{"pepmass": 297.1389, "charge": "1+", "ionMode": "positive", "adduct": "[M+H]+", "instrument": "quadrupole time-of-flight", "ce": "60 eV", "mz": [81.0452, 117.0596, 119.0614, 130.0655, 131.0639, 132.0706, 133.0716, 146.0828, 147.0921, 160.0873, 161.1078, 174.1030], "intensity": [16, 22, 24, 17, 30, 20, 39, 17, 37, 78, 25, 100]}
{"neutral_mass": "296.1307", "precursor_ion": "C13H21N4O2S+", "fragments": "174.1030 C10H12N3+, 161.1078 C10H13N2+, 160.0873 C9H10N3+, 147.0921 C9H11N2+, 131.0639 C5H11N2S+", "formula": "C13H20N4O2S", "groups": "sulfonamide, pyrrolidine, pyrazole", "smiles": "C1(c2ccnn2C)=CC2CCC(C1)N2S(=O)(=O)N(C)C"}
